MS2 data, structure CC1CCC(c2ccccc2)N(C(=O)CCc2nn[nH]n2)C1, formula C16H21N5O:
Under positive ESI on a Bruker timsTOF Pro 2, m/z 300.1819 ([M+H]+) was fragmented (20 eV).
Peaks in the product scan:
91.0544:10[C7H7+] 114.0664:18 117.0701:31[C9H9+] 125.0462:33[C4H5N4O+] 126.0663:5 142.0728:16[C4H8N5O+] 159.1172:36[C12H15+] 176.1438:100[C12H18N+] 202.1232:7[C13H16NO+] 230.1545:22[C15H20NO+] 272.1759:11 300.1821:74[C16H22N5O+]
